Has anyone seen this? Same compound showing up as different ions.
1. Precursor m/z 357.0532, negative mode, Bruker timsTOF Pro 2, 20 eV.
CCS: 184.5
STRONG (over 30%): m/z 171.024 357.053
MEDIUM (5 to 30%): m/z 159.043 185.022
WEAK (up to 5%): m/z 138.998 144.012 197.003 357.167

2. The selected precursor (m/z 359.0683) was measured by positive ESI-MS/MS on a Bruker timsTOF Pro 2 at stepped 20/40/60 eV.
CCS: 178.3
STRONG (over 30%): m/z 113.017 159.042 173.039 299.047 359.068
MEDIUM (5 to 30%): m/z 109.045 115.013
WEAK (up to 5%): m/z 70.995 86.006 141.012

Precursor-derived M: 358.0605 from 357.0532 as [M-H]-, 358.0610 from 359.0683 as [M+H]+.
Formula	C15H13F3N2O3S
Fragments	from the [M+H]+ precursor, 299.047 C13H10F3N2OS+; 159.042 C8H6F3+; 141.012 C5H5N2OS+; 113.017 C4H5N2S+; 109.045 C7H6F+
Smiles	c1cc(CC(=O)Nc2nc(CC(=O)OC)cs2)cc(C(F)(F)F)c1
